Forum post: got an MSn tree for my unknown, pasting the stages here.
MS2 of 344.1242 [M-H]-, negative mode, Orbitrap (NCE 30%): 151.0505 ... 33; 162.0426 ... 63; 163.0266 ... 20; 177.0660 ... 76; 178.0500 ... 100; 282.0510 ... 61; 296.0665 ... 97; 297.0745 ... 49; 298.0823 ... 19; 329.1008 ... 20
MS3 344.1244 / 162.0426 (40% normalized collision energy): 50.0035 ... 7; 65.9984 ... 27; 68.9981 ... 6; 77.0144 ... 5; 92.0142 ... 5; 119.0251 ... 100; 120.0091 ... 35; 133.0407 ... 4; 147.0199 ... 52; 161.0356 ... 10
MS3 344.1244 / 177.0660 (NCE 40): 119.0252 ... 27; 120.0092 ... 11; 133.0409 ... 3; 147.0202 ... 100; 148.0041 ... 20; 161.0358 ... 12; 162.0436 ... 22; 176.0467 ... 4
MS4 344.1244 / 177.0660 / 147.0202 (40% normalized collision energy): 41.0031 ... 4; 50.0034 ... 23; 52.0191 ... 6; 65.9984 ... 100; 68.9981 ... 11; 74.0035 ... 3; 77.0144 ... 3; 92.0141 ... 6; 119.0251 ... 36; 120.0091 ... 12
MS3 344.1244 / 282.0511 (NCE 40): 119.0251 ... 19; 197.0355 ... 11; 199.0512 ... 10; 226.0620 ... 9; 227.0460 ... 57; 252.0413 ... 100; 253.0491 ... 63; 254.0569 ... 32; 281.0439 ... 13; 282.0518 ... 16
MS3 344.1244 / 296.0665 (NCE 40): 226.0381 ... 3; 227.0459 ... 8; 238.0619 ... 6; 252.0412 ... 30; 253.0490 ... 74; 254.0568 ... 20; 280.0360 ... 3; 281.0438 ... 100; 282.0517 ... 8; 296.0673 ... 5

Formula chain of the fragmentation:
C17H18N3O5-, minus C9H12NO3 gives C8H6N2O2-
C17H18N3O5-, minus C8H9NO3 gives C9H9N2O2-, minus C2H6 gives C7H3N2O2-
C17H18N3O5-, minus C2H8O gives C15H10N3O4-
From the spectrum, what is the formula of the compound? C17H19N3O5
Molecular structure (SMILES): COc1cc(OC)c(OC)cc1C=NNC(=O)c1ccc(=O)n(C)c1
